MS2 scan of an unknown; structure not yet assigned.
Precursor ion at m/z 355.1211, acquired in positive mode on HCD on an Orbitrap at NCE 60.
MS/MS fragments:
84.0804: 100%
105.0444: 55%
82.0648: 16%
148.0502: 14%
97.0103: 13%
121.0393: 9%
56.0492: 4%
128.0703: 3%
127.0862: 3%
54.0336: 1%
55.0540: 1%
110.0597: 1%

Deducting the [M+H]+ adduct from the precursor gives 355.1211 - 1.0073 = 354.1138 Da.
Mass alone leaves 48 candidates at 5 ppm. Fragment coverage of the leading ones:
C13H18F4N4OS +0.2 ppm, 98%
C18H18N4O2S -3.5 ppm, 100%
C9H20FN8O2PS -3.8 ppm, 100%
Candidate C18H18N4O2S preferred (-3.5 ppm, RDBE 12); candidates such as C9H20FN8O2PS achieve the same coverage only with more heteroatom kinds.
What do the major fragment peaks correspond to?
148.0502 C7H6N3O+, loss of C11H13NOS
121.0393 C6H5N2O+, loss of C12H14N2OS
105.0444 C6H5N2+, loss of C12H14N2O2S
97.0103 C5H5S+, loss of C13H14N4O2
84.0804 C5H10N+, loss of C13H9N3O2S; tetrahydropyridinium (piperidine type)
82.0648 C5H8N+, loss of C13H11N3O2S
56.0492 C3H6N+, loss of C15H13N3O2S
Thus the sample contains 1-{2-[3-(PYRIDIN-4-YL)-1,2,4-OXADIAZOL-5-YL]PIPERIDIN-1-YL}-2-(THIOPHEN-3-YL)ETHAN-1-ONE (C18H18N4O2S), drawn as O=C(Cc1ccsc1)N1CCCCC1c1nc(-c2ccncc2)no1.
